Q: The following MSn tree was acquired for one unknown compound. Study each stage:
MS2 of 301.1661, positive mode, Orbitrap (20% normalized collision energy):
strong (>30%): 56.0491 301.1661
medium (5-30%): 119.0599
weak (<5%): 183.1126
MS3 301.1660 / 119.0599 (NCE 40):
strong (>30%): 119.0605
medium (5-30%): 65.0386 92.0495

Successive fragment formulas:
C16H21N4O2+, minus C9H14N2O2 gives C7H7N2+
ADDUCT	[M+H]+
FORMULA	C16H20N4O2
SMILES	O=C(NC1CCOCC1)N1CC(n2cnc3ccccc32)C1
